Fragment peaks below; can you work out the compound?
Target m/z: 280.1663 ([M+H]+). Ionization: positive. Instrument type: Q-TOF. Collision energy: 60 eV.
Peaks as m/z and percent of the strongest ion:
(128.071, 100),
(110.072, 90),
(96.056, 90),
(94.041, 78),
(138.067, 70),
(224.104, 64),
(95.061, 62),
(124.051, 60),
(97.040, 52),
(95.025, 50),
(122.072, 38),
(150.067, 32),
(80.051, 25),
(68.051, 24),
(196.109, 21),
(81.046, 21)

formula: C14H21N3O3
smiles: CC(C)COc1cncc(N2CC3COCC(C2)O3)n1
